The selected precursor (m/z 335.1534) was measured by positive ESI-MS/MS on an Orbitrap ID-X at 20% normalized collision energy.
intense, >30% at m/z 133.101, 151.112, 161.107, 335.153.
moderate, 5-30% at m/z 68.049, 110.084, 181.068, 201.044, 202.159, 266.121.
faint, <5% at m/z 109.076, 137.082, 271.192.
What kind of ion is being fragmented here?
[M+H]+
What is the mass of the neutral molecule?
334.1463
Molecular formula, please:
C16H22N4O2S
Translate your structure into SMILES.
Cc1cc(C)c(C)c(S(=O)(=O)N2CCC(n3ccnn3)C2)c1C
